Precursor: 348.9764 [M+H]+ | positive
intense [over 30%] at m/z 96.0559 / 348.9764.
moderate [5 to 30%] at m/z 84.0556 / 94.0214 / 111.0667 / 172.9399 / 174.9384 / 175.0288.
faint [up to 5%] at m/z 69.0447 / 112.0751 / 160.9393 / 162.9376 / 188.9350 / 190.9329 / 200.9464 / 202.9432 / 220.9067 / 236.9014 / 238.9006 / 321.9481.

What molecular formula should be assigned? C10H10BrFN4O2S
Looking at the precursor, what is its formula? C10H11BrFN4O2S+
Give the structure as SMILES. Cn1ncnc1CNS(=O)(=O)c1c(F)cccc1Br
Identified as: 2-bromo-6-fluoro-N-[(1-methyl-1H-1,2,4-triazol-5-yl)methyl]benzene-1-sulfonamide
MS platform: Bruker timsTOF Pro 2
CE: 20/40/60 eV combined
Collision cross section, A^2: 162.8
